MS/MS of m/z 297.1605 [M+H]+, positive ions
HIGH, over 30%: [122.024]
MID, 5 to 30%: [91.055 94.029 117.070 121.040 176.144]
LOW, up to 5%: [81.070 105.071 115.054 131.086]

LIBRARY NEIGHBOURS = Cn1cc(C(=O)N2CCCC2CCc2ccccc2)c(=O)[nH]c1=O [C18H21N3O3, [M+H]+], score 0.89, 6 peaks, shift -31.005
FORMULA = C18H20N2O2
DIAGNOSTIC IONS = 91.055 = benzyl/tropylium
RDBE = 10
SMILES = O=C(c1cccnc1O)N1CCCC1CCc1ccccc1
NAME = 3-[2-(2-phenylethyl)pyrrolidine-1-carbonyl]pyridin-2-ol
INSTRUMENT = Bruker timsTOF Pro 2
COLLISION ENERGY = 40 eV
CCS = 165.0
